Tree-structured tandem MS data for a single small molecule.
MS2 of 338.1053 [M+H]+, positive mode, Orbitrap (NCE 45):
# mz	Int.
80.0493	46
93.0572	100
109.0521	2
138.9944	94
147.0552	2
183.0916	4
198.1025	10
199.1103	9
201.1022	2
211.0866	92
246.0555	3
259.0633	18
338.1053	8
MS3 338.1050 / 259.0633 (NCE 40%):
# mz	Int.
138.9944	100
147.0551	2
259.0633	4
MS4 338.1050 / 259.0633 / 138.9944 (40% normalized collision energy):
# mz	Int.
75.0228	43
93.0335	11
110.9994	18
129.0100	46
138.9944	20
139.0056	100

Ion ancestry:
C19H17ClN3O+, minus C5H5N gives C14H12ClN2O+, minus C7H8N2 gives C7H4ClO+
{"formula": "C19H16ClN3O", "smiles": "O=C(Nc1cccc(NCc2ccncc2)c1)c1ccccc1Cl", "name": "2-chloro-N-{3-[(4-pyridinylmethyl)amino]phenyl}benzamide"}
